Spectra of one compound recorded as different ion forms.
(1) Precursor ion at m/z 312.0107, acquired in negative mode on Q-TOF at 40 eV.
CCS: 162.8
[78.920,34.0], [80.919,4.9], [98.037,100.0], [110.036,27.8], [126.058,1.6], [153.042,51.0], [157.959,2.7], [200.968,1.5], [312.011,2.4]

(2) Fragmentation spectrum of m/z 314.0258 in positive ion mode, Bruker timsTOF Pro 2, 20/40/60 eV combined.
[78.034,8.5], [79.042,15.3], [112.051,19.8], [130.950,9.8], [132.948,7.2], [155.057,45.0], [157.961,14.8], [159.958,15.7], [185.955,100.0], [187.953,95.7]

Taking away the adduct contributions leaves 313.0180 from 312.0107 as [M-H]-; 313.0185 from 314.0258 as [M+H]+.
FORMULA: C10H12BrN5O2
FRAGMENTS: from the [M+H]+ precursor, 185.955 C6H5BrNO+, 157.961 C5H5BrN+, 155.057 C5H7N4O2+, 112.051 C4H6N3O+, 79.042 C5H5N+
SMILES: [nH]1nc(CCNC(=O)c2cc(Br)cn2C)[nH]c1=O
